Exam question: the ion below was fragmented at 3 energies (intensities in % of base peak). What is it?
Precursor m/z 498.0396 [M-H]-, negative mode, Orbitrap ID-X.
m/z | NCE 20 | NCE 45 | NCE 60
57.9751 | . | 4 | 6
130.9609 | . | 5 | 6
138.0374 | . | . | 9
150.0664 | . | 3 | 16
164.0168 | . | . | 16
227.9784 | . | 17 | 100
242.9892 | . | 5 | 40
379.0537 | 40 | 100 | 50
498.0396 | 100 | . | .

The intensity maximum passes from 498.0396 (C18H20N5O4S4-) at low energy to 227.9784 (C8H6NO3S2-) at high energy.
{"formula": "C18H21N5O4S4", "smiles": "CCSc1nnc(NC(=O)C2CCN(S(=O)(=O)c3ccc4c(c3)sc(=O)n4C)CC2)s1"}
